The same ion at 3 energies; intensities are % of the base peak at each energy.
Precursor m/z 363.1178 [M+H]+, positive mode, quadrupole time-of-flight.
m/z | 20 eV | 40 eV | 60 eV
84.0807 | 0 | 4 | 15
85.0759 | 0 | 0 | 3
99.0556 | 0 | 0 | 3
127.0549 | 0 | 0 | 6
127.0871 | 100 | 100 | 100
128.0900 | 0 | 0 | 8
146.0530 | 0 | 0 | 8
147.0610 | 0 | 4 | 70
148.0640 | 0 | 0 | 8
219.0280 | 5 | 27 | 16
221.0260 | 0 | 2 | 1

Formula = C18H19FN2O3S
Smiles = Cc1cc(C(=O)NCCCN2CCOC2=O)sc1-c1ccc(F)cc1
